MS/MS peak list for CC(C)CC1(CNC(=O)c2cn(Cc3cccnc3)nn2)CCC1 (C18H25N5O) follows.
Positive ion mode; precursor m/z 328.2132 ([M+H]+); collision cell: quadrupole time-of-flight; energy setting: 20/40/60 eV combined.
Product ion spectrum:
#peak_mz;Int.;Ion
65.039;7;C5H5+
69.070;10;C5H9+
83.086;9;C6H11+
92.050;100;C6H6N+
93.057;88;C6H7N+
104.050;7;C7H6N+
106.065;8;C7H8N+
119.061;8;
131.061;20;
133.076;42;
159.056;41;
176.082;24;C9H10N3O+
187.062;7;C9H7N4O+
204.088;66;C9H10N5O+
300.207;8;
328.213;22;C18H26N5O+
CCS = 187.4
